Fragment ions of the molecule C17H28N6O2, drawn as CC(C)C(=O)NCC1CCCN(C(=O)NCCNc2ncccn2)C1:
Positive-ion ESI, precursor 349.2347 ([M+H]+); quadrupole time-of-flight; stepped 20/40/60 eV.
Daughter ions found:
80.0508 (29, C5H6N+), 95.0616 (39, C5H7N2+), 96.0820 (20, C6H10N+), 98.0975 (90, C6H12N+), 115.1239 (40, C6H15N2+), 122.0723 (328, C6H8N3+), 141.1033 (84, C7H13N2O+), 165.0781 (518, C7H9N4O+), 185.1659 (999, C10H21N2O+), 254.1868 (24, C13H24N3O2+), 349.2360 (137, C17H29N6O2+)
CCS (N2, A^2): 181.6
